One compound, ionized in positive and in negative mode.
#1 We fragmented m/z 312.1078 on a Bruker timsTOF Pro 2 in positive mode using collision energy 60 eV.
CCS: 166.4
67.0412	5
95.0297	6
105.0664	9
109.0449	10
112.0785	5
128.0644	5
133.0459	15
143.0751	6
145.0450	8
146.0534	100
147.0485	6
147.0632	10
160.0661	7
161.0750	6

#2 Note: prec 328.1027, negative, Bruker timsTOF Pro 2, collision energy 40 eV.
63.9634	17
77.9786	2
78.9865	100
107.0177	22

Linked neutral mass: 329.1111 from 312.1078 as [M+H-H2O]+; 329.1100 from 328.1027 as [M-H]-
formula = C15H20FNO4S
fragments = from the [M-H]- precursor, 107.0177 C3H7O2S-; 78.9865 CH3O2S-; 63.9634 O2S-
smiles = CCS(=O)(=O)CC(=O)NCC1CCOC1c1ccc(F)cc1
